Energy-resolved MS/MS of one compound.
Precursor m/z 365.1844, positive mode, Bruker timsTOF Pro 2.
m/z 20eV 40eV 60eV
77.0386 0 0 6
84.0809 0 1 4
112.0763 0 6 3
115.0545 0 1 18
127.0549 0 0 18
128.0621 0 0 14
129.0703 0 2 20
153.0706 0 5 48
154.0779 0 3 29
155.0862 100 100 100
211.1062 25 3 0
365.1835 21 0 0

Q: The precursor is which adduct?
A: [M+H]+
Q: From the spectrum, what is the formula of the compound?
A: C20H23F3N2O
Q: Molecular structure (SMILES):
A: CC(c1cccc2ccccc12)N1CCC(C(=O)NCC(F)(F)F)CC1
